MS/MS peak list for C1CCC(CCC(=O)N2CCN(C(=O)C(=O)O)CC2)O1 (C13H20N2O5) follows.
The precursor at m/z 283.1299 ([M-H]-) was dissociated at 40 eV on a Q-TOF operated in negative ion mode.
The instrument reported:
strong (>30%): 125.061 126.093 127.088
medium (5-30%): 72.045 95.050 125.073 155.120 156.103 168.103 185.129 209.130 211.145
CCS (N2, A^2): 175.4
